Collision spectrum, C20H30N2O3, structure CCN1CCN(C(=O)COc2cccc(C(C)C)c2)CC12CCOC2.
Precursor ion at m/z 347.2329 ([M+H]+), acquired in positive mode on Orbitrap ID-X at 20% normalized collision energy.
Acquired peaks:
strong (>30%): 347.2339 [C20H31N2O3+] 128.1069 [C7H14NO+] 83.0488 [C5H7O+]
medium (5-30%): 302.1754 [C18H24NO3+] 269.1867 248.1650 [C15H22NO2+]
